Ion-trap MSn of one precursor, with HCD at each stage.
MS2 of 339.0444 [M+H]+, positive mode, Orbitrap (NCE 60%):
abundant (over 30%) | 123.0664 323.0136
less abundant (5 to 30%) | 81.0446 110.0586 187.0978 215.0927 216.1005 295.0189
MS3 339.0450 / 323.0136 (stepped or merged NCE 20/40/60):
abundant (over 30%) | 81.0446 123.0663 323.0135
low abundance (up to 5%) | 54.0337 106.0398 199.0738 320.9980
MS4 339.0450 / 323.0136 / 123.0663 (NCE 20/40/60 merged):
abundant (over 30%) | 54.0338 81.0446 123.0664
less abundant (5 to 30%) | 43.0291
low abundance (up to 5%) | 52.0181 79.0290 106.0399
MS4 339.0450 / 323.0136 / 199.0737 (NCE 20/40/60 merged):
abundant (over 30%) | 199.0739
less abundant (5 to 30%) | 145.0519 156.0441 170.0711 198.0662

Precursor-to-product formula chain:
C13H16BrN4O2+, minus CH4 gives C12H12BrN4O2+, minus C7H5BrO2 gives C5H7N4+
Formula	C13H15BrN4O2
Smiles	COc1cc(Cc2cnc(N)nc2N)cc(Br)c1OC
